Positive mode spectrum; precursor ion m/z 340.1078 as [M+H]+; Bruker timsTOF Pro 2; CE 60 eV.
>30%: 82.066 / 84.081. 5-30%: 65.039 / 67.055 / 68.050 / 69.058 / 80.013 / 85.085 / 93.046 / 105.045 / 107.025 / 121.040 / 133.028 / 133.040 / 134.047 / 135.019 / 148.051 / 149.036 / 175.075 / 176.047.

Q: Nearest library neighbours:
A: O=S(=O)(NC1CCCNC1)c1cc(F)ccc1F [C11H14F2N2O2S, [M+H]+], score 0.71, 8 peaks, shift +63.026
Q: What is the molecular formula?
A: C13H17N5O4S
Q: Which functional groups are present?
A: primary amine, sulfonamide, pyridine, pyrimidine
Q: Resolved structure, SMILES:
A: Cn1c(=O)[nH]c(=O)c2cc(S(=O)(=O)NC(CN)C3CC3)cnc21
